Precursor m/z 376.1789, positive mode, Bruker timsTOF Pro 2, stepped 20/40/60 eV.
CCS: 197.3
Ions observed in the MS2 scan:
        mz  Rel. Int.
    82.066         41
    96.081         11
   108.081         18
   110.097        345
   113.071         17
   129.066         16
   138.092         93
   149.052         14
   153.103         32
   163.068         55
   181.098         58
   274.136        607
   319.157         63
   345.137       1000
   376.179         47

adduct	[M+H]+
formula	C18H22FN5O3
smiles	C1CCC(c2nc(-c3cccc(F)c3)no2)CN1C(C)C(=O)NC(=O)NC
